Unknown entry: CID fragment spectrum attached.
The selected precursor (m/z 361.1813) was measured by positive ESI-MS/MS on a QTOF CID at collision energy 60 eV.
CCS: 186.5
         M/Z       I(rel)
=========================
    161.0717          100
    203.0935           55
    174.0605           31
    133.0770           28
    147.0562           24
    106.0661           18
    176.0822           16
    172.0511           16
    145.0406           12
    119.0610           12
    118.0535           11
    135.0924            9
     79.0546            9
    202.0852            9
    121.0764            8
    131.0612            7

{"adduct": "[M+H]+", "formula": "C17H24N6OS", "smiles": "CC(C)NC(=O)c1cnn2c1CC(CNc1nc(C3CC3)ns1)CC2"}
